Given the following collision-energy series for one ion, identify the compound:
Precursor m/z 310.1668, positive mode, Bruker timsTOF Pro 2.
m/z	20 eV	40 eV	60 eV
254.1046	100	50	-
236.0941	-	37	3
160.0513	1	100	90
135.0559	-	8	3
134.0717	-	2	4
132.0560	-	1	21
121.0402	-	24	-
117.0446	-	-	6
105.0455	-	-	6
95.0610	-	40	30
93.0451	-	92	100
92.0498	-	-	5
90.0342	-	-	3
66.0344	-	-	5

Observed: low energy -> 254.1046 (C13H12N5O+) base peak; high energy -> 93.0451 (C5H5N2+) base peak.
Precursor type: [M+H]+. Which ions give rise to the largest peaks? 254.1046 C13H12N5O+; 236.0941 C13H10N5+; 160.0513 C8H6N3O+; 132.0560 C7H6N3+; 121.0402 C6H5N2O+; 95.0610 C5H7N2+; 93.0451 C5H5N2+. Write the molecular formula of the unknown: C17H19N5O. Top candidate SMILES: Cc1cnc(C(=O)Nc2nc3ccccc3n2C(C)(C)C)cn1.
